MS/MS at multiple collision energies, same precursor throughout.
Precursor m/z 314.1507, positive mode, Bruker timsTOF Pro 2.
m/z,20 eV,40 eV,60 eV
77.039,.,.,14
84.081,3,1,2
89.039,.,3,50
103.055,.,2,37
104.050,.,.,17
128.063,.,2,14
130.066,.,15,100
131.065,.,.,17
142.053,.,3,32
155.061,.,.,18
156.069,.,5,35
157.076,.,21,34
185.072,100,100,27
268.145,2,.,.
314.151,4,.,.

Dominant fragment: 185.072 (C11H9N2O+) at low energy, 130.066 (C9H8N+) at high energy.
Which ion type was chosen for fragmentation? [M+H]+. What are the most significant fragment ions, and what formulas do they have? 185.072 C11H9N2O+; 157.076 C10H9N2+; 156.069 C10H8N2+; 155.061 C10H7N2+; 142.053 C9H6N2+; 130.066 C9H8N+; 104.050 C7H6N+; 103.055 C8H7+. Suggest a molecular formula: C17H19N3O3. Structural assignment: Cc1cc(C(=O)N2CCCC2(C)C(=O)O)ccc1-n1cccn1.
